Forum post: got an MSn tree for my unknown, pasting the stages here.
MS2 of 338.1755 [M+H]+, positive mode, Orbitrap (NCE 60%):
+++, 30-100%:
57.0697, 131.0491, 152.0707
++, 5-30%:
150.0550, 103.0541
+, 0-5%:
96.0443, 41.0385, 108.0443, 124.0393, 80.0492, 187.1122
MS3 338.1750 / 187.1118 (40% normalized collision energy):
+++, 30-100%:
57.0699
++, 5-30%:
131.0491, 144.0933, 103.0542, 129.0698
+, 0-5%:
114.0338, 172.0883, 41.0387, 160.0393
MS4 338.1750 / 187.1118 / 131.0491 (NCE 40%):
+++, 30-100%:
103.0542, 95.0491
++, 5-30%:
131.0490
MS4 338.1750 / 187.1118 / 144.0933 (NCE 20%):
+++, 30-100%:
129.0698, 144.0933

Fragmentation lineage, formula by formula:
C21H24NO3+, minus C8H9NO2 gives C13H15O+, minus C4H8 gives C9H7O+
C21H24NO3+, minus C8H9NO2 gives C13H15O+, minus C2H3O gives C11H12+
formula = C21H23NO3
smiles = C(=O)(C=Cc1ccc(C(C)(C)C)cc1)Nc1ccc2c(c1)OCCO2
